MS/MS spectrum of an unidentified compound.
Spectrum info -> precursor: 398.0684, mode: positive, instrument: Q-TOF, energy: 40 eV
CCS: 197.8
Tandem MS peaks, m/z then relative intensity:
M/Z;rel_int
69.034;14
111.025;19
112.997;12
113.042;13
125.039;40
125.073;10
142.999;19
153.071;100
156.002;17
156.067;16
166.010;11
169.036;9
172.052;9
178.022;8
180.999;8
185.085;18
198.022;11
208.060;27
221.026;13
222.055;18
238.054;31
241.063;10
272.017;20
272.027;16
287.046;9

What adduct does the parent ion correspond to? [M+Na]+. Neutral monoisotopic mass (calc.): 375.0786. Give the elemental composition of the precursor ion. C18H15ClFN3NaO3+. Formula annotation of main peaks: 272.017 C11H8ClN3NaO2+; 169.036 C8H6N2NaO+; 153.071 C9H10FO+; 125.039 C7H6FO+; 111.025 C6H4FO+; 69.034 C4H5O+. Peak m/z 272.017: C11H8ClN3NaO2+. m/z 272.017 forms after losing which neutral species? C7H7FO. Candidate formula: C18H15ClFN3O3. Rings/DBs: 12. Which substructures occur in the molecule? amide; benzene ring; aryl fluoride; aryl chloride. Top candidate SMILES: CCC(Oc1ccccc1F)C(=O)Nc1nonc1-c1ccc(Cl)cc1.
